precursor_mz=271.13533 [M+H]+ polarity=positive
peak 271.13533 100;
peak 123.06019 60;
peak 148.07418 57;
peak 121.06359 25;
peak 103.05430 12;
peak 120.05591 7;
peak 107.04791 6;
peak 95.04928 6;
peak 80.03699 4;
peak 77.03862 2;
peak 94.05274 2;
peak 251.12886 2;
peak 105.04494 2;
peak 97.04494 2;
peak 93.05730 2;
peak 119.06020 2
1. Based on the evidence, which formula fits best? C15H15FN4
2. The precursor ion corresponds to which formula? C15H16FN4+
3. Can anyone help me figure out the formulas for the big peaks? 148.07418 C7H8N4+; 123.06019 C8H8F+; 103.05430 C8H7+
4. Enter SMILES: Cc1ccc(F)c(CNc2cnc3n[nH]c(C)c3c2)c1
5. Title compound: N-[(2-fluoro-5-methylphenyl)methyl]-3-methyl-1H-pyrazolo[3,4-b]pyridin-5-amine
6. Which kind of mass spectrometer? Orbitrap ID-X
7. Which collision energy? stepped or merged NCE 20/45/60
